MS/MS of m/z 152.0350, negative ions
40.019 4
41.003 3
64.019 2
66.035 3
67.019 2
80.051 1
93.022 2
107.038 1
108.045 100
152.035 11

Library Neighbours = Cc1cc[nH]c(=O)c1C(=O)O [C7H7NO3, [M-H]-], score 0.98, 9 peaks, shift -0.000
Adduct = [M-H]-
Formula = C7H7NO3
Fragments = 108.045 C6H6NO-; 66.035 C4H4N-
Neutral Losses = CO2 (carbon dioxide) to 108.045
Smiles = Cc1cc(C(=O)O)[nH]c(=O)c1
Instrument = Orbitrap ID-X
Collision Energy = NCE 15/20/60 merged
